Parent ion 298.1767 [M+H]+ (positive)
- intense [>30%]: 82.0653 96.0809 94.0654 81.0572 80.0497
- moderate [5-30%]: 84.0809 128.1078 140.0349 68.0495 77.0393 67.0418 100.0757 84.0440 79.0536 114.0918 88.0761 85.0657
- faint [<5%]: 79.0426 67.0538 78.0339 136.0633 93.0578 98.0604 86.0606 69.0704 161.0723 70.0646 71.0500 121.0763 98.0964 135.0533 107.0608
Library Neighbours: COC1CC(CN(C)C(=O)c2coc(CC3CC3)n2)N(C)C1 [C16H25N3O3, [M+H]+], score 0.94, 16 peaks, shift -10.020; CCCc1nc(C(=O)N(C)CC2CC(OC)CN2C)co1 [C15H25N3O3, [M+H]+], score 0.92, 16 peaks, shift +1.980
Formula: C14H23N3O4
Fragments: 140.0349 C6H6NO3+, 128.1078 C7H14NO+, 96.0809 C6H10N+, 94.0654 C6H8N+, 84.0809 C5H10N+, 82.0653 C5H8N+, 81.0572 C5H7N+, 80.0497 C5H6N+
Smiles: o1nc(C(=O)N(C)CC2CC(OC)CN2C)cc1COC
Instrument: Bruker timsTOF Pro 2
Collision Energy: 60 eV
Ccs: 168.4
